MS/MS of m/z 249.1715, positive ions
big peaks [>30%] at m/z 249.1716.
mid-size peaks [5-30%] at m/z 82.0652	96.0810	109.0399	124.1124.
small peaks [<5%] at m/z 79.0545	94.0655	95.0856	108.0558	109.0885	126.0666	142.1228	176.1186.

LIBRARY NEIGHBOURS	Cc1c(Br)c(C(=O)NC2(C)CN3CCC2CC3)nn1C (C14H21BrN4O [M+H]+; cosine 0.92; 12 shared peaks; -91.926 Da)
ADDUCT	[M+H]+
FORMULA	C13H20N4O
FRAGMENTS	124.1124 C8H14N+, 109.0399 C5H5N2O+, 96.0810 C6H10N+
NAME	1-methyl-N-{3-methyl-1-azabicyclo[2.2.2]octan-3-yl}-1H-pyrazole-3-carboxamide
SMILES	C1CC2CCN1CC2(C)NC(=O)c1ccn(C)n1
INSTRUMENT	Bruker timsTOF Pro 2
COLLISION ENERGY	20/40/60 eV combined
CCS	161.2
